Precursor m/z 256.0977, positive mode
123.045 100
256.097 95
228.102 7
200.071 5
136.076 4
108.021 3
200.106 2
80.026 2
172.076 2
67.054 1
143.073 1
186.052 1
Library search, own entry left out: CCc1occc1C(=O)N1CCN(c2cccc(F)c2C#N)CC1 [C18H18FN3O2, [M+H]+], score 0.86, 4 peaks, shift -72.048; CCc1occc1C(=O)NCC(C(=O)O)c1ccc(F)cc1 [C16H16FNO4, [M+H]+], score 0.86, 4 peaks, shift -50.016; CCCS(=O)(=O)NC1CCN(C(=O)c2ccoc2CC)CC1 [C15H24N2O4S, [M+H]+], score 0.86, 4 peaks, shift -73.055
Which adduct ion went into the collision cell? [M+H-H2O]+
Formulas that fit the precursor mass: C12H16FNO5 (-1.0 ppm), C16H11N5 (-1.7 ppm), C15H15NO4 (+3.2 ppm), C7H20ClN5O2S (-6.0 ppm), C10H16ClN5O2 (+6.4 ppm); 24 CHNOPSFCl formulas within 10 ppm
Based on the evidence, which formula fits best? C15H15NO4
Give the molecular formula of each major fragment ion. 228.102 C14H14NO2+, 200.071 C12H10NO2+, 123.045 C7H7O2+
What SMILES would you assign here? C(C)c1ccc(C(=O)N(C)c2ccccc2C(=O)O)o1
MS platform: Bruker timsTOF Pro 2
CE: 20/40/60 eV combined
CCS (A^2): 153.1
